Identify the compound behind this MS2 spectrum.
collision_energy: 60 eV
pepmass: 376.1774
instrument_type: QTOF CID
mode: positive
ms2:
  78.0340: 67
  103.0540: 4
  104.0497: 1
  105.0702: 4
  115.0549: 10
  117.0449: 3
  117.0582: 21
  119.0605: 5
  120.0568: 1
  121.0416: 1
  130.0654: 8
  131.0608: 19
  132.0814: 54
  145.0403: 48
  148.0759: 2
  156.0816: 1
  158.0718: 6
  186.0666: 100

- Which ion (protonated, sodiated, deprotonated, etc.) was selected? [M+H]+
- What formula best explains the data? C21H21N5O2
- functional_groups: amide, benzene ring, pyridine, pyrazole
- Structure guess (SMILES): c1ccc(-n2ncc(C(=O)N3CCc4c(cccc4NC(C)=O)C3)c2C)nc1
